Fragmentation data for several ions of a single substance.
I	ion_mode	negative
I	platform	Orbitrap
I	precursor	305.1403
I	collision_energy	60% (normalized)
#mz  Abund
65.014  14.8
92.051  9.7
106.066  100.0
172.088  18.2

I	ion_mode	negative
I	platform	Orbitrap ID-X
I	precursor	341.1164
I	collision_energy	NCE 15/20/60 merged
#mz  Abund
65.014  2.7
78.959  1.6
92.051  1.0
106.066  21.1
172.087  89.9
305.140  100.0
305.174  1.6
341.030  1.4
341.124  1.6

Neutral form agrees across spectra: 306.1476 from 305.1403 as [M-H]-; 306.1470 from 341.1164 as [M+Cl]-.
1. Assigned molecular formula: C18H18N4O
2. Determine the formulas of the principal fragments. from the [M+Cl]- precursor, 305.140 C18H17N4O-, 172.087 C10H10N3-, 106.066 C7H8N-
3. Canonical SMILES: c1cccc(-n2nc(C)cc2NC(=O)Nc2ccc(C)cc2)c1
